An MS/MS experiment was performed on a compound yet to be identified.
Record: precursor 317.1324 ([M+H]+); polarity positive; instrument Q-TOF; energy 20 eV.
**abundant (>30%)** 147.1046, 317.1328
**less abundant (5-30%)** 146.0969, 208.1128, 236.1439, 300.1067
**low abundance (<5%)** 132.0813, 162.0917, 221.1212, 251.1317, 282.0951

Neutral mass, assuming [M+H]+: 317.1324 - 1.0073 = 316.1251 Da.
10 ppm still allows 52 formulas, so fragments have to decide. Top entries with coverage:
C8H22FN6O2PS +1.5 ppm, 100%
C17H20N2O2S +1.8 ppm, 100%
C12H15F3N6O -2.6 ppm, 94%
Coverage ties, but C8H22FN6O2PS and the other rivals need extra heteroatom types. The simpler C17H20N2O2S is right (+1.8 ppm; RDBE 9).
Fragment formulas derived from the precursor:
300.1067 C17H18NO2S+, loss of ammonia (H3N)
236.1439 C17H18N+, loss of H3NO2S
208.1128 C15H14N+, loss of C2H7NO2S
147.1046 C10H13N+, loss of C7H8NO2S
146.0969 C10H12N+, loss of C7H9NO2S
Annotation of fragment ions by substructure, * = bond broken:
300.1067 *S(=O)(=O)c1ccccc1CN1CCCc2ccc(C)cc21
236.1439 *c1ccccc1CN1CCCc2ccc(C)cc21
147.1046 *N1CCCc2ccc(C)cc21
146.0969 *N1CCCc2ccc(C)cc21
Taken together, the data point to 2-[(7-methyl-1,2,3,4-tetrahydroquinolin-1-yl)methyl]benzene-1-sulfonamide (C17H20N2O2S; Cc1ccc2c(c1)N(Cc1ccccc1S(N)(=O)=O)CCC2).
